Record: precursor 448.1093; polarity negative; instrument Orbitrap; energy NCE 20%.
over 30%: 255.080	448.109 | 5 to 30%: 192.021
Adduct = [M-H]-
Formula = C21H24ClN3O4S
Rdbe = 11
Smiles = CCN(CC)S(=O)(=O)c1ccc(C(=O)NC2CC(=O)N(c3ccc(Cl)cc3)C2)cc1
